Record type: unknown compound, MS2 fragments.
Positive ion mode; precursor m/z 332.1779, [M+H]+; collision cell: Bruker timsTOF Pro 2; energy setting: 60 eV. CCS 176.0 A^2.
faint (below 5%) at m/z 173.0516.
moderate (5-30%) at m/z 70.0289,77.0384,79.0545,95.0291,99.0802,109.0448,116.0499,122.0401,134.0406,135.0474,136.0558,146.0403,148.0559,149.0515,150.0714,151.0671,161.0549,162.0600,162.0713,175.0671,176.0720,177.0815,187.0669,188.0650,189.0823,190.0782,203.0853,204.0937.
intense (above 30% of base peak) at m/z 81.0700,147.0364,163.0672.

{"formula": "C18H22FN3O2", "smiles": "CC1OCCCC1C(=O)N1CCN(c2cccc(F)c2C#N)CC1"}
